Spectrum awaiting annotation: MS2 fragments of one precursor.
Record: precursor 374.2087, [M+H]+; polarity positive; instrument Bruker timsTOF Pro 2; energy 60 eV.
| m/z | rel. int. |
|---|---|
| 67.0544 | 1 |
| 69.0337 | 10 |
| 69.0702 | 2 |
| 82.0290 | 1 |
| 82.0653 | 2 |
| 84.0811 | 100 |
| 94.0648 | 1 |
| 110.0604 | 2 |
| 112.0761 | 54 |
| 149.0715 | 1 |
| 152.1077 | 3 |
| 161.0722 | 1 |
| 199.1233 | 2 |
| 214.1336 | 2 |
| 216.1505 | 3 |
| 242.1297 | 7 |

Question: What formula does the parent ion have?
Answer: C20H28N3O4+
Question: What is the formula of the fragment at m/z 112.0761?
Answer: C6H10NO+
Question: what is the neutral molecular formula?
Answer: C20H27N3O4
Question: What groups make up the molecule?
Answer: amide; carbamate; benzene ring; piperidine
Question: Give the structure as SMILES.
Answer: C1CCC(C(=O)Nc2cccc(NC(=O)OCC)c2C)CN1C(=O)C1CC1
